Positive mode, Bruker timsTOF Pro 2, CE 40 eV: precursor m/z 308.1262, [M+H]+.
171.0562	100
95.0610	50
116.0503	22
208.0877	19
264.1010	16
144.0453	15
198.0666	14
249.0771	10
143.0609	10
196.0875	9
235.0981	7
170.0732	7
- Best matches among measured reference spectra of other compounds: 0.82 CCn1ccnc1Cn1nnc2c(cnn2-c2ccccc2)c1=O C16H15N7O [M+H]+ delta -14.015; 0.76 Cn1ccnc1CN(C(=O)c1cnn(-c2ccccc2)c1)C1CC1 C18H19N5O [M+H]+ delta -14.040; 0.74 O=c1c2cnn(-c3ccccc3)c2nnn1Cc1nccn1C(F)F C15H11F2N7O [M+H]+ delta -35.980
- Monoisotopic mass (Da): 307.1182
- Anyone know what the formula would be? C15H13N7O
- Can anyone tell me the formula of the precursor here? C15H14N7O+
- Fragment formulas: 264.1010 C13H10N7+; 95.0610 C5H7N2+
- Unsaturation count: 13
- SMILES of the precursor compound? c1ccccc1-n1ncc2c(=O)n(Cc3nccn3C)nnc21
- Molecule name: 3-[(1-methyl-1H-imidazol-2-yl)methyl]-7-phenyl-3H,4H,7H-pyrazolo[3,4-d][1,2,3]triazin-4-one
